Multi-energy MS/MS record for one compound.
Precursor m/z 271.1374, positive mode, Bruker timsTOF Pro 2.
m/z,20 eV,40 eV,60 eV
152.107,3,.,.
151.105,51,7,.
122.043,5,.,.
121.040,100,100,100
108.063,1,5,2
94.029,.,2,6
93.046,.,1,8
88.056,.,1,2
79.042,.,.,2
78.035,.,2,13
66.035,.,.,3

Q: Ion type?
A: [M+H]+
Q: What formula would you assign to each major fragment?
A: 151.105 C6H13F2N2+; 121.040 C6H5N2O+
Q: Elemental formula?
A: C12H16F2N4O
Q: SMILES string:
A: O=C(Nc1cccnc1)N1CCN(CC(F)F)CC1
